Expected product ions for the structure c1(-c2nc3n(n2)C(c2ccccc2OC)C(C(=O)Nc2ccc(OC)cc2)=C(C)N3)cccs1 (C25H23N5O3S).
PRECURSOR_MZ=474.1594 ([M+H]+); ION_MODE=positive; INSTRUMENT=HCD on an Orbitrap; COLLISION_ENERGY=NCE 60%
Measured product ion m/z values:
mz_array = [110.0055, 125.0164, 134.0598, 148.0753, 150.0117, 157.0645, 159.0800, 161.0594, 167.0384, 170.0362, 175.0753, 179.0384, 185.0595, 191.0384, 193.0177, 209.0492, 242.1177, 308.0730, 323.0963, 351.0911]
intensity_array = [25, 108, 41, 122, 49, 45, 75, 56, 42, 27, 30, 40, 354, 568, 999, 33, 37, 29, 65, 126]
